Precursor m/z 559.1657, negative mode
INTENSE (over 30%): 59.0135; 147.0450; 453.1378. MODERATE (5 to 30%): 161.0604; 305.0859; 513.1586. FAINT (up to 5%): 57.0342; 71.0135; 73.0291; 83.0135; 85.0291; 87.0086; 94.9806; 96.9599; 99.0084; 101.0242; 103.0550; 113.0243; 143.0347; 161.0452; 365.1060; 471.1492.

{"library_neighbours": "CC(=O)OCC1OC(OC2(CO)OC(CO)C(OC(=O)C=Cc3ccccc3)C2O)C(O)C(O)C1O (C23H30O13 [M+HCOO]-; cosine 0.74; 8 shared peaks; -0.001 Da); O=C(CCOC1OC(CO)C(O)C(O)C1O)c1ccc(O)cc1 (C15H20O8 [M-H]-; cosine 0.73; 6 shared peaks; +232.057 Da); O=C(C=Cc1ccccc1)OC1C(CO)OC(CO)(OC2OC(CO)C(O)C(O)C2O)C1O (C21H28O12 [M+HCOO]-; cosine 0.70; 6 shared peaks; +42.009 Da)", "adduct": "[M+HCOO]-", "formula": "C23H30O13", "fragments": "513.1586 C23H29O13-; 453.1378 C21H25O11-; 305.0859 C12H17O9-; 147.0450 C9H7O2-; 59.0135 C2H3O2-", "diagnostic_ions": "113.0243 = hexuronic-acid or hexose ring fragment, 59.0135 = acetate or sugar cross-ring ion", "class": "Cinnamic acid esters", "smiles": "CC(=O)OC1C(CO)OC(CO)(OC2OC(COC(=O)C=Cc3ccccc3)C(O)C(O)C2O)C1O", "instrument": "Orbitrap ID-X", "collision_energy": "NCE 15/20/60 merged"}
